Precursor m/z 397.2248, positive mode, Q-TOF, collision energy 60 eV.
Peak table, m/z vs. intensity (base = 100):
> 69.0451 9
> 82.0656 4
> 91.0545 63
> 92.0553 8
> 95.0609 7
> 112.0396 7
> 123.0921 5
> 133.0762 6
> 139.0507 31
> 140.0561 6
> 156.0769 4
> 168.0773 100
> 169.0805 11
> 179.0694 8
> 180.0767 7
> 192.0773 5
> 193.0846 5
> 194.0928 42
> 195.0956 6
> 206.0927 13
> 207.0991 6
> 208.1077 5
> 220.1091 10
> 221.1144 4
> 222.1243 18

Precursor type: [M+H]+. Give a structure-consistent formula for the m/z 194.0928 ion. C9H12N3O2+. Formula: C22H28N4O3. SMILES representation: COc1cc(OC)nc(N2CCC(C(=O)N(Cc3ccccc3)C3CC3)CC2)n1. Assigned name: N-benzyl-N-cyclopropyl-1-(4,6-dimethoxypyrimidin-2-yl)piperidine-4-carboxamide.
